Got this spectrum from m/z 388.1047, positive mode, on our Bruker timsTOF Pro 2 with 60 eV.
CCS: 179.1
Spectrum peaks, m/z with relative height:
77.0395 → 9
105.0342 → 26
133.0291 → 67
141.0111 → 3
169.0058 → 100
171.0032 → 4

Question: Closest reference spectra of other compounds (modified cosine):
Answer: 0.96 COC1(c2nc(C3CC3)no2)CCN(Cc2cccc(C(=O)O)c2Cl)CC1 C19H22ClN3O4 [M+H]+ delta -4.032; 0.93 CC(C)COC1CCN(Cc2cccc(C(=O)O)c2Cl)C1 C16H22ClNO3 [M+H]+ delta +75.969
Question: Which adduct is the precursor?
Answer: [M+H]+
Question: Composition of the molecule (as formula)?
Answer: C17H17ClF3N3O2
Question: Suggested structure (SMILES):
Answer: C(F)(F)(F)c1ccn(C2CCN(Cc3cccc(C(=O)O)c3Cl)CC2)n1
